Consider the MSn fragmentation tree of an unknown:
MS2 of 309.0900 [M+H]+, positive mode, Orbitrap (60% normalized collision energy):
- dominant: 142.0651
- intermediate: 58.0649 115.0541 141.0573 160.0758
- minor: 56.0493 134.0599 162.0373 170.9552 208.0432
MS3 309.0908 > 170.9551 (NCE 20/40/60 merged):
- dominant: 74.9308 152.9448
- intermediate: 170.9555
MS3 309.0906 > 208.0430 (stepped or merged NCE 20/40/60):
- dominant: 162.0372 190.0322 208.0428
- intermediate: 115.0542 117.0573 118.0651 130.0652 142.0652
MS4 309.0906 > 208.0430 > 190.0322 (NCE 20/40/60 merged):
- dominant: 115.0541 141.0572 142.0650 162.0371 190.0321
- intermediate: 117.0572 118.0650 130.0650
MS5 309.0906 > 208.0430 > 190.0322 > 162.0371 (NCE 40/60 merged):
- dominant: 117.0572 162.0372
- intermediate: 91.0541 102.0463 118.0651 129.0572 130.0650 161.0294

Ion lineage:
C14H17N2O4S+ -(C4H7NO2)-> C10H10NO2S+ -(H2O)-> C10H8NOS+ -(CO)-> C9H8NS+
1. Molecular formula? C14H16N2O4S
2. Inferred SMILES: Cc1cc(S(=O)(=O)N(C)C(C)C(=O)O)c2ncccc2c1
